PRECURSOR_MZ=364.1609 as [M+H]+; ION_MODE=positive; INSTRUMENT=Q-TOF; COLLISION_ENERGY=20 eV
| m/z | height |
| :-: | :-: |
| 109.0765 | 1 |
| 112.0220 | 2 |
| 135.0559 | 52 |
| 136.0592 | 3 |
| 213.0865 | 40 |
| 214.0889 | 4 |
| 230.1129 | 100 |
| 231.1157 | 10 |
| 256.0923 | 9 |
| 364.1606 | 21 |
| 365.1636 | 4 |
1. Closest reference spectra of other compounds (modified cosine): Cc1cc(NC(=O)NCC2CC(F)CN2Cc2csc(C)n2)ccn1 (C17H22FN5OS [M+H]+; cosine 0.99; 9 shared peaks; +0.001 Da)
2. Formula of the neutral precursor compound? C17H22FN5OS
3. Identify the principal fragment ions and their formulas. 230.1129 C10H17FN3S+, 213.0865 C10H14FN2S+, 135.0559 C7H7N2O+
4. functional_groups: tertiary amine, urea, pyridine, pyrrolidine, thiazole
5. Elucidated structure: c1(C)nc(CN2CC(F)CC2CNC(=O)Nc2cncc(C)c2)cs1
6. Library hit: 3-{[(2S,4S)-4-fluoro-1-[(2-methyl-1,3-thiazol-4-yl)methyl]pyrrolidin-2-yl]methyl}-1-(5-methylpyridin-3-yl)urea
